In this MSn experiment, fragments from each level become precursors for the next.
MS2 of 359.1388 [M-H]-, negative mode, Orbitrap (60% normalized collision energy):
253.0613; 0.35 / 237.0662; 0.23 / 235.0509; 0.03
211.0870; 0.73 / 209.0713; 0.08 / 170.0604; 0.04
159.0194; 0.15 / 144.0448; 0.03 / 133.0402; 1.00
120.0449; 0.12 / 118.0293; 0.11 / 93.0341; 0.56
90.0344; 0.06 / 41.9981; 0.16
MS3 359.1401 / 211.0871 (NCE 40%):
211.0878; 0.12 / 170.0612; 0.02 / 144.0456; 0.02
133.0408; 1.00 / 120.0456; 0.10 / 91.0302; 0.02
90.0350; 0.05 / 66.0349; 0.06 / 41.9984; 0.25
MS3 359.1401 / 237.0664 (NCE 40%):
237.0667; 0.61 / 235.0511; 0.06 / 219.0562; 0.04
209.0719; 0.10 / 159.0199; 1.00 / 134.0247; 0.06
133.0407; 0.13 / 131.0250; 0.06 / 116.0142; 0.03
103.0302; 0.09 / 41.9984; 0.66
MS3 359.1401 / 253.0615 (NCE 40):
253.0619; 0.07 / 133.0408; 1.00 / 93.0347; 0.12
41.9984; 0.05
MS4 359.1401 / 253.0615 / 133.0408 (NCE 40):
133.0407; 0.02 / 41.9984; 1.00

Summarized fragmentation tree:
C22H19N2O3-, minus C9H8O2 gives C13H11N2O-
C22H19N2O3-, minus C8H10O gives C14H9N2O2-
C22H19N2O3-, minus C8H10 gives C14H9N2O3-, minus C7H4O2 gives C7H5N2O-
Top-ranked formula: C22H20N2O3. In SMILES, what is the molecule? CCOc1ccccc1C(=O)Nc1cccc(NC(=O)c2ccccc2)c1.
